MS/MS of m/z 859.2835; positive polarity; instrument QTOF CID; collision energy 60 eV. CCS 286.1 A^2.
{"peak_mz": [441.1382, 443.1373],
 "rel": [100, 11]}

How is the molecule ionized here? [2M+Na]+. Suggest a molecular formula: C23H22N4O2S.
